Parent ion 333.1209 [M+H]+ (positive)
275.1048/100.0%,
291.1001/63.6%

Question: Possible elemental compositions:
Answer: C16H12N8O (+0.7 ppm), C14H27Cl2FOS (-2.2 ppm), C8H22ClN6O4P (+2.3 ppm), C21H14F2N2 (+3.4 ppm); 36 CHNOPSFCl formulas within 5 ppm
Question: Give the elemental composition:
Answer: C16H12N8O
Question: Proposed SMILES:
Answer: Cc1nc2ccc(-n3c(-c4nonc4N)nc4cnccc43)cc2[nH]1
Question: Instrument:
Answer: Orbitrap ID-X
Question: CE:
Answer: 30% (normalized)
